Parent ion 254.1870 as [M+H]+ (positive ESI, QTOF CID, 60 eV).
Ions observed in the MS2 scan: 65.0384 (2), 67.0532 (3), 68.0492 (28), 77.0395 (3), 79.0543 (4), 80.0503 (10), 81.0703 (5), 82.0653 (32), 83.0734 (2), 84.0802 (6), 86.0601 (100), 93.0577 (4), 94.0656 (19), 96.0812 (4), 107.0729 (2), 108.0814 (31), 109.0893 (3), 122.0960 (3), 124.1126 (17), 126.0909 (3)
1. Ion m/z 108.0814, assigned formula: C7H10N+
2. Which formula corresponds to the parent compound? C13H23N3O2
3. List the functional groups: amide, alcohol, secondary amine, tertiary amine, pyrrolidine
4. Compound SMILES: CC1CC(NC(=O)C2CC(O)CN2)CN1C1CC1
